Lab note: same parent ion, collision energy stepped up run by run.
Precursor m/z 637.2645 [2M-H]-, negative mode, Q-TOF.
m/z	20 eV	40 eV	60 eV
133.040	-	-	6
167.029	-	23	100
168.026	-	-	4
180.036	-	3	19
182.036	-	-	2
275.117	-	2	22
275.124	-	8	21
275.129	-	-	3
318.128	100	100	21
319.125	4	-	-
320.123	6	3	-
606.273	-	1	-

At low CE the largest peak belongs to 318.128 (C16H20N3O2S-); by high CE, 167.029 (C7H7N2OS-) is largest.
Which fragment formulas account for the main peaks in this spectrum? 318.128 C16H20N3O2S-; 275.124 C15H19N2OS-; 167.029 C7H7N2OS-. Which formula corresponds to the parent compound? C16H21N3O2S. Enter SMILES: O=C1NC2CCCCC2CC1Sc1nc(O)cc(C2CC2)n1.
